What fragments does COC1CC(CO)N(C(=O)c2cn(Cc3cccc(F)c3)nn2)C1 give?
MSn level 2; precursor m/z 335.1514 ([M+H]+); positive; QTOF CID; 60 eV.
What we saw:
109.045 100
83.029 17
82.065 15
80.050 7
121.045 7
101.039 4
148.056 2
CCS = 181.1
